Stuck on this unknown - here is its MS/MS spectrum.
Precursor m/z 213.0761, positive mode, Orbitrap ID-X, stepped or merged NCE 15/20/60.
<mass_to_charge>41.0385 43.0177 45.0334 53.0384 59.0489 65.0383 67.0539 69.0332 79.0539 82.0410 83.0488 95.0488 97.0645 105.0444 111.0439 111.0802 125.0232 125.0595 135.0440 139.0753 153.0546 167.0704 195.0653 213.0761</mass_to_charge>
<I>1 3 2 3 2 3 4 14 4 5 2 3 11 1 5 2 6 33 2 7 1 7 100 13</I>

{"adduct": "[M+H]+", "formula": "C10H12O5", "name": "3-(4-methoxy-6-oxopyran-2-yl)butanoic acid", "smiles": "COc1cc(C(C)CC(=O)O)oc(=O)c1"}
